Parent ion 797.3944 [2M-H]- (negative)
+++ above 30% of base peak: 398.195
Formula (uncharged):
C19H25N7O3
Precursor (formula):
C38H49N14O6-
What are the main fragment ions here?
398.195 C19H24N7O3-
Instrument:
Bruker timsTOF Pro 2
Collision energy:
40 eV
Collision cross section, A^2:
275.9
